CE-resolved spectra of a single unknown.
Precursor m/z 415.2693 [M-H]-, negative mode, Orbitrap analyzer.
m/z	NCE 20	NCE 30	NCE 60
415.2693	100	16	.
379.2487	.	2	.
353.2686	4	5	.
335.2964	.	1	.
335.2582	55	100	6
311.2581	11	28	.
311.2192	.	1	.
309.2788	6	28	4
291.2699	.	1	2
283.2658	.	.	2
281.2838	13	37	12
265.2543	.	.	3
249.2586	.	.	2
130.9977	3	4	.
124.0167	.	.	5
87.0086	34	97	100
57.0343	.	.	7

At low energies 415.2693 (C22H39O7-) dominates the spectrum; 87.0086 (C3H3O3-) does so at high energies.
1. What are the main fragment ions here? 335.2582 C21H35O3-; 311.2581 C19H35O3-; 309.2788 C20H37O2-; 281.2838 C19H37O-; 87.0086 C3H3O3-
2. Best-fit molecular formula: C22H40O7
3. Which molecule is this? Agaric acid
4. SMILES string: CCCCCCCCCCCCCCCCC(C(=O)O)C(O)(CC(=O)O)C(=O)O
5. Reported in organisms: Ischnoderma benzoinum
